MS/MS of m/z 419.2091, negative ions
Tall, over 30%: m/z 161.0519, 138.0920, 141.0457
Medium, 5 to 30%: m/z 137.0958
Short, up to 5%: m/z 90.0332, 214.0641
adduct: [M+HCOO]-
neutral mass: 374.2118
candidate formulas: C16H32F2O7 (-1.9 ppm), C20H27FN4O2 (-2.4 ppm), C17H28F2N4O3 (-5.5 ppm), C15H33ClF2N4S (+7.1 ppm); 52 CHNOPSFCl formulas within 10 ppm
formula: C20H27FN4O2
fragments: 161.0519 C9H6FN2-, 141.0457 C9H5N2-, 138.0920 C8H12NO-, 137.0958 C9H13O-
smiles: O=C(NCc1ccc(-n2ccnc2)c(F)c1)NC(CCO)C1CCCCC1
instrument: Bruker timsTOF Pro 2
collision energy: 60 eV
ccs: 207.1
